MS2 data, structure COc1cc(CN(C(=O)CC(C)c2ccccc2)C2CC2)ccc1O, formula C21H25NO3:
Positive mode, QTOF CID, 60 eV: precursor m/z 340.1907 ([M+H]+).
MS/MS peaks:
+++ (over 30%) | 94.042 [C6H6O+] 122.037 [C7H6O2+] 137.060 [C8H9O2+]
++ (5 to 30%) | 77.039 [C6H5+] 79.055 [C6H7+] 91.055 [C7H7+] 105.070 [C8H9+]
+ (up to 5%) | 66.047 [C5H6+] 103.055 [C8H7+]
